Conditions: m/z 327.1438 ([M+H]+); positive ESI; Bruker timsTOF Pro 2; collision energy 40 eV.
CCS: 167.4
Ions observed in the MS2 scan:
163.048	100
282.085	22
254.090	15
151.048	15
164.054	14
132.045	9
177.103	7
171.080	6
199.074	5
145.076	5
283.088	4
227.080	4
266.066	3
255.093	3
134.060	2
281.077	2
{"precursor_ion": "C15H18F3N4O+", "neutral_losses": "C2H7N (dimethylamine or ethylamine) to 282.085", "formula": "C15H17F3N4O", "groups": "amide; aniline nitrogen; benzene ring; imidazole; trifluoromethyl", "smiles": "CN(C)C(=O)c1cccc(NCc2nccn2CC(F)(F)F)c1", "name": "N,N-dimethyl-3-({[1-(2,2,2-trifluoroethyl)-1H-imidazol-2-yl]methyl}amino)benzamide"}
